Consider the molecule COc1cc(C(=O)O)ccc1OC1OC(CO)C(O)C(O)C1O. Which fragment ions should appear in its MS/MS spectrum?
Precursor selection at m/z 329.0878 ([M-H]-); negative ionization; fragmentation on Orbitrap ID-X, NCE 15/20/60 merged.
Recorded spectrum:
167.035 100
108.022 49
152.012 21
329.085 5
123.045 4
